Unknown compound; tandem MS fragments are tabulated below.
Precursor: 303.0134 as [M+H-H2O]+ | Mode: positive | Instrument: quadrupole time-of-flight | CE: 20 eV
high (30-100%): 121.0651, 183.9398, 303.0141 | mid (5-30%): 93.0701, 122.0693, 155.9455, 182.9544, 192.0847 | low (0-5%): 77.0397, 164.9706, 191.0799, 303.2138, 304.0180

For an [M+H-H2O]+ ion, the uncharged species has mass 303.0134 + 17.0033 = 320.0167 Da.
Allowing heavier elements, C14H13BrN2O2 fits at +2.0 ppm (RDBE 9).
Key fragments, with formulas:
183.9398 C6H3BrNO+, loss of C8H9N
182.9544 C6H4BrN2+, loss of C8H8O
155.9455 C5H3BrN+, loss of C9H9NO
121.0651 C8H9O+, loss of C6H3BrN2
93.0701 C7H9+, loss of C7H3BrN2O
Matched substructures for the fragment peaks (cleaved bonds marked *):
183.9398 *C(=O)c1ncccc1Br
155.9455 *c1ncccc1Br
121.0651 *Cc1ccccc1CO
The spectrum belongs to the C14H13BrN2O2 compound c1(Br)cccnc1C(=O)NCc1ccccc1CO.
